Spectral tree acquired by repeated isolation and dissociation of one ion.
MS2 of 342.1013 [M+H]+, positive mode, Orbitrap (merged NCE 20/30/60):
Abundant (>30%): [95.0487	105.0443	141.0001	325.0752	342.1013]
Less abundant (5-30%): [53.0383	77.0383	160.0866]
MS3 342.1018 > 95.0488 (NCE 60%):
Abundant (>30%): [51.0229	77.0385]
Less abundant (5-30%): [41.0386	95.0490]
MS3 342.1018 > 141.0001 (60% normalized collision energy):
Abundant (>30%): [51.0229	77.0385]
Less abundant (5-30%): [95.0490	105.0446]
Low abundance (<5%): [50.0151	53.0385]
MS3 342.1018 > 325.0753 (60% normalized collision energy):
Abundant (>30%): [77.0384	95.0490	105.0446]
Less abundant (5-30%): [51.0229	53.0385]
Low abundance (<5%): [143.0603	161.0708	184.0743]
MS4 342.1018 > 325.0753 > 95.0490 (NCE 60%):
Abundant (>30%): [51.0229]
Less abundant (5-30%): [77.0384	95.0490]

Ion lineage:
C16H16N5O2S+ -(C10H11N5)-> C6H5O2S+
C16H16N5O2S+ -(H3N)-> C16H13N4O2S+
{"formula": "C16H15N5O2S", "smiles": "Cc1nc(NC(N)=NS(=O)(=O)c2ccccc2)nc2ccccc12"}
